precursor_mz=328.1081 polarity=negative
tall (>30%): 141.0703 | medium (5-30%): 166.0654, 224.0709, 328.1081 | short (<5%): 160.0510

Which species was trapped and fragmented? [M-H]-
Neutral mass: 329.1164
Formula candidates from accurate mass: C17H19ClF3N (-1.3 ppm), C12H25ClNO5P (-1.6 ppm), C11H23NO8S (+2.9 ppm), C20H15N3O2 (-3.2 ppm), C13H20N3O5P (+4.0 ppm); 29 CHNOPSFCl formulas within 5 ppm
What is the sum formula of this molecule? C20H15N3O2
Assign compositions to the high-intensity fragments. 166.0654 C12H8N-; 141.0703 C11H9-
Which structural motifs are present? amide, benzene ring, pyridine
Any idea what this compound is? 2-(NAPHTHALEN-1-YL)-N-[3-(PYRIDIN-2-YL)-1,2-OXAZOL-5-YL]ACETAMIDE
Which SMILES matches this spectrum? O=C(Cc1cccc2ccccc12)Nc1cc(-c2ccccn2)no1
Instrument: Orbitrap ID-X
CE: NCE 30%
